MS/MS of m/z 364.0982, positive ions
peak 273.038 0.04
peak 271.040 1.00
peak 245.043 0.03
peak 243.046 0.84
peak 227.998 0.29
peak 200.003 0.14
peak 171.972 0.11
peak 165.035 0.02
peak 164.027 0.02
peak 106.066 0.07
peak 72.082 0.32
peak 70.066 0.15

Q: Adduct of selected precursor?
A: [M+H]+
Q: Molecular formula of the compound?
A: C18H19Cl2N3O
Q: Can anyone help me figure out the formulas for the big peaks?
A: 271.040 C12H13Cl2N2O+; 243.046 C11H13Cl2N2+; 72.082 C4H10N+
Q: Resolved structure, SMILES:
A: CN(CCc1ccccn1)C1CCN(c2ccc(Cl)c(Cl)c2)C1=O
Q: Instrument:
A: Bruker timsTOF Pro 2
Q: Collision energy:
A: 40 eV
Q: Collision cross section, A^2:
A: 186.7
